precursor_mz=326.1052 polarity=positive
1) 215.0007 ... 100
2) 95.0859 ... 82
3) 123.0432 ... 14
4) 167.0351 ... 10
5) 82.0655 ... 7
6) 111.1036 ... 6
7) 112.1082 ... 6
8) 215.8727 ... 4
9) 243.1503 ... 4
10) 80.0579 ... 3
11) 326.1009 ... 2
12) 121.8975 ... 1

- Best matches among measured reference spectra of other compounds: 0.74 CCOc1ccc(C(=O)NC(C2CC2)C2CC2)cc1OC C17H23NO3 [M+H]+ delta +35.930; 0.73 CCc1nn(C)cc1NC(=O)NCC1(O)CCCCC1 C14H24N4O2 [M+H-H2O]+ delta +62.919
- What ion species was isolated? [M+H]+
- What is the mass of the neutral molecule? 325.0984
- Anyone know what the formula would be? C15H19NO5S
- Major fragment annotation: 215.0007 C8H7O5S+; 123.0432 C7H7O2+; 111.1036 C7H13N+; 95.0859 C7H11+; 82.0655 C5H8N+
- List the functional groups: carboxylic acid; methoxy; sulfonamide; benzene ring
- Please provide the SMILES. COc1cc(C(=O)O)ccc1S(=O)(=O)NC1CCCC2CC21
- MS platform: Bruker timsTOF Pro 2
- Energy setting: 20 eV
- Collision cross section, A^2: 172.7
